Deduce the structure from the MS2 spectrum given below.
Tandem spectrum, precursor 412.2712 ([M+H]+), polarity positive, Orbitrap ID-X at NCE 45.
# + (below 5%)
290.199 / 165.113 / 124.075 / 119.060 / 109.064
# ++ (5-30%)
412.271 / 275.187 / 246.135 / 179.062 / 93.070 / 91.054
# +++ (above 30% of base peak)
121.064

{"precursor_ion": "C23H34N5O2+", "fragments": "275.187 C15H23N4O+; 246.135 C12H16N5O+; 121.064 C8H9O+; 119.060 C7H7N2+; 109.064 C7H9O+; 93.070 C7H9+; 91.054 C7H7+", "formula": "C23H33N5O2", "rdbe": "10", "groups": "amide; methoxy; aniline nitrogen; benzene ring; piperidine; pyrimidine", "name": "N-[(2-METHOXYPHENYL)METHYL]-3-{1-[6-(PROPYLAMINO)PYRIMIDIN-4-YL]PIPERIDIN-4-YL}PROPANAMIDE", "smiles": "CCCNc1cc(N2CCC(CCC(=O)NCc3ccccc3OC)CC2)ncn1"}
